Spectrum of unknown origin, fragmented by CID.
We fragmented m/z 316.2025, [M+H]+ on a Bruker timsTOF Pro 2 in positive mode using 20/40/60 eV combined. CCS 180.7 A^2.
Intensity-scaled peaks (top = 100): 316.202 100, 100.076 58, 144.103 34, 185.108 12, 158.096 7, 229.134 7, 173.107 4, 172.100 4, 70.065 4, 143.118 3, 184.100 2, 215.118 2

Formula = C18H25N3O2
Smiles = Cc1nc2ccccc2c(NCC(O)CN2CCOCC2)c1C
